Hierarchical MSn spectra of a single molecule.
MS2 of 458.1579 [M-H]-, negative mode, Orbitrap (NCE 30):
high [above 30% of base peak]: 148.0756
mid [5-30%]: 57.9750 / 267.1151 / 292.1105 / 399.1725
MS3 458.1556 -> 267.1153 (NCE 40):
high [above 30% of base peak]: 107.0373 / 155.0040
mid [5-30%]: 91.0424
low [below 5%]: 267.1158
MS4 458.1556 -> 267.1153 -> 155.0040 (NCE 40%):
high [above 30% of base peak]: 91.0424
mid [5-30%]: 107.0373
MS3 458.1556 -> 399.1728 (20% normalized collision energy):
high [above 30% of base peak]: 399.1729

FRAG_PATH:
C23H28N3O3S2- -(CHNS)-> C22H27N2O3S-
Which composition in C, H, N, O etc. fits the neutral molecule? C23H29N3O3S2
Which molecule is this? N-({4-[cyclohexyl(methyl)sulfamoyl]phenyl}carbamothioyl)-3-phenylpropanamide
Structure, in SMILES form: CN(C1CCCCC1)S(=O)(=O)c1ccc(NC(=S)NC(=O)CCc2ccccc2)cc1
